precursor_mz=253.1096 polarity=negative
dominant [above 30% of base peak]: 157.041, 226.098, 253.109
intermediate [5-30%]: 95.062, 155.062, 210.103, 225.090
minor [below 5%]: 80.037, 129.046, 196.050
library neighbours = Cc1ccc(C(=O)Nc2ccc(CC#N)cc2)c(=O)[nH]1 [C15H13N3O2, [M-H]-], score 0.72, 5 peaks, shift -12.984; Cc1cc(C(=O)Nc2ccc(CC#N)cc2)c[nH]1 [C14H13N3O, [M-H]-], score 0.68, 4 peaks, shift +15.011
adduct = [M-H]-
candidate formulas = C14H14N4O (+0.5 ppm), C7H11FN10 (+6.5 ppm), C7H19N4O4P (+9.8 ppm); 16 CHNOPSFCl formulas within 10 ppm
formula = C14H14N4O
smiles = CCc1cc(C(=O)Nc2ccc(CC#N)cc2)[nH]n1
instrument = Bruker timsTOF Pro 2
collision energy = 20/40/60 eV combined
ccs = 165.1
